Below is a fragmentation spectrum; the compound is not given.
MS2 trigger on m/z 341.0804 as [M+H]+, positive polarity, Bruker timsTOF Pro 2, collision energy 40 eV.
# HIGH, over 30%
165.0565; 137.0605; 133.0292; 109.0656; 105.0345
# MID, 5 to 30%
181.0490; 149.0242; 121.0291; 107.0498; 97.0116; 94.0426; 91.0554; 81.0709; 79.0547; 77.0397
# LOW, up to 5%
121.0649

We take [M+H]+, so the intact neutral weighs 341.0804 - 1.0073 = 340.0731 Da.
Elemental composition C14H16N2O6S (+0.6 ppm, RDBE 8), picked from 115 formulas within 10 ppm.
Proposed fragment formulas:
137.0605 C8H9O2+, loss of C6H8N2O4S
133.0292 C8H5O2+, loss of C6H12N2O4S
109.0656 C7H9O+, loss of C7H8N2O5S
107.0498 C7H7O+, loss of C7H10N2O5S
105.0345 C7H5O+, loss of C7H12N2O5S
Each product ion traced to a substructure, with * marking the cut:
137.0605 *c1ccc(*)c(CC(=O)O)c1
133.0292 *c1ccc(*)c(CC(=O)O)c1
109.0656 *c1ccc(OC)c(*)c1
107.0498 *c1ccc(OC)c(*)c1
The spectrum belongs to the C14H16N2O6S compound CCc1oncc1NS(=O)(=O)c1ccc(OC)c(CC(=O)O)c1.
